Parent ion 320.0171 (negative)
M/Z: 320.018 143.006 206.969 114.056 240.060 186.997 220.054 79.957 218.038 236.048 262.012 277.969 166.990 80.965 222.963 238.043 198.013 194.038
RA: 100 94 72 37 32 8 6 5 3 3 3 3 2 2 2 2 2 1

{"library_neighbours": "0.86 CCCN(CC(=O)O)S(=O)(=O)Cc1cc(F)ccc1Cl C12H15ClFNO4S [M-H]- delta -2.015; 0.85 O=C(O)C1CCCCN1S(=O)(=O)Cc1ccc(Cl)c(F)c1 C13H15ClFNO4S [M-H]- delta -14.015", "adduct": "[M-H]-", "candidate_formulas": "C12H11Cl2F2N3O (-1.1 ppm), C12H13ClFNO4S (+1.8 ppm), C12H8ClN5O4 (-6.6 ppm), C13H11F4NS2 (-7.9 ppm), C15H9F2NO3S (-8.5 ppm); 84 CHNOPSFCl formulas within 10 ppm", "formula": "C12H13ClFNO4S", "fragments": "206.969 C7H5ClFO2S-; 143.006 C7H5ClF-; 114.056 C5H8NO2-", "groups": "carboxylic acid; sulfonamide; benzene ring; aryl fluoride; aryl chloride", "smiles": "C=CCN(CC(=O)O)S(=O)(=O)Cc1cc(Cl)ccc1F", "instrument": "Bruker timsTOF Pro 2", "collision_energy": "20 eV", "ccs": "165.6"}
